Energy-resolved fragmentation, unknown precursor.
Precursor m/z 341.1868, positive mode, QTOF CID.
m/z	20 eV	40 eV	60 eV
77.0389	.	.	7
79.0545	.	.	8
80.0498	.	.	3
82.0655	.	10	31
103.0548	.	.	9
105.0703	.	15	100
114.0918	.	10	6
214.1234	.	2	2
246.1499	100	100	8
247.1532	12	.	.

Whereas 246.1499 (C15H20NO2+) is the most intense fragment under gentle conditions, 105.0703 (C8H9+) prevails under harsh ones.
ADDUCT: [M+H]+
FORMULA: C20H24N2O3
SMILES: COC1CC(COc2cccnc2)N(C(=O)Cc2ccccc2C)C1
